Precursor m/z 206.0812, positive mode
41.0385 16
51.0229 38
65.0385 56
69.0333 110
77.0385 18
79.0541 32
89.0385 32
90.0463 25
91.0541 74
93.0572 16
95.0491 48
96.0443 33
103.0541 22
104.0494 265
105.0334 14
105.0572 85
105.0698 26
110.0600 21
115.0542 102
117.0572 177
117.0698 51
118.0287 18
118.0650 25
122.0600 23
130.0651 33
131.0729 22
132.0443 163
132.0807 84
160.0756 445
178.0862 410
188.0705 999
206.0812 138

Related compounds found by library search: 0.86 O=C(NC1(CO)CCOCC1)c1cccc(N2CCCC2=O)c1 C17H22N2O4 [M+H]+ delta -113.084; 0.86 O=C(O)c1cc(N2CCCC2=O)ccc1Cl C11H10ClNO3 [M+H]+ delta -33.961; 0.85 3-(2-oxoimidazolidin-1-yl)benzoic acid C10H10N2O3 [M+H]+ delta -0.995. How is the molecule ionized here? [M+H]+. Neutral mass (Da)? 205.0739. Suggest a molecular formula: C11H11NO3. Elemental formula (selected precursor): C11H12NO3+. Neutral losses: H2O (water) to 188.0705; CO (carbon monoxide) to 178.0862; CH2O2 (formic acid (or H2O + CO)) to 160.0756. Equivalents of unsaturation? 7. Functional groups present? carboxylic acid; lactam; benzene ring. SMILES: O=C(O)c1cccc(N2CCCC2=O)c1. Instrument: Orbitrap ID-X, MSn scans merged into one pseudo-MS2. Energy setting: NCE 20/30/40/60 merged.
